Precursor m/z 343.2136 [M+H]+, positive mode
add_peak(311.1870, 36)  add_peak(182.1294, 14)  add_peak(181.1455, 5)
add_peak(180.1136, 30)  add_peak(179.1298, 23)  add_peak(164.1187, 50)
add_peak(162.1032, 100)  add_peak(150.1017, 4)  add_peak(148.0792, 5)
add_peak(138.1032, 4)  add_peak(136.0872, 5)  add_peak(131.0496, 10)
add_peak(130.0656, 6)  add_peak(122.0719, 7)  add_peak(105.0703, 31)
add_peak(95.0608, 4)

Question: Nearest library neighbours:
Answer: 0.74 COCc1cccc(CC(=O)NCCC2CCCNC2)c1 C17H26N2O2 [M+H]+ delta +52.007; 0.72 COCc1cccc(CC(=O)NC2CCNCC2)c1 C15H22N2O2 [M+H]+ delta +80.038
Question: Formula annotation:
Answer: C19H26N4O2
Question: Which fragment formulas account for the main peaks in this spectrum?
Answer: 311.1870 C18H23N4O+, 179.1298 C9H15N4+, 164.1187 C9H14N3+, 162.1032 C9H12N3+, 131.0496 C9H7O+, 130.0656 C9H8N+, 122.0719 C6H8N3+, 105.0703 C8H9+
Question: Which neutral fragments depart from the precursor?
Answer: CH4O (methanol) to 311.1870
Question: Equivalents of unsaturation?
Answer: 9
Question: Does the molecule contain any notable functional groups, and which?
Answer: amide; methoxy; benzene ring
Question: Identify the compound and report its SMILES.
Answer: COCc1cccc(CC(=O)NC2CCc3nc(C(C)C)nn3C2)c1
Question: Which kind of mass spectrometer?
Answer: Bruker timsTOF Pro 2
Question: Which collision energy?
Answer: 40 eV
Question: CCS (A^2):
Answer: 173.2
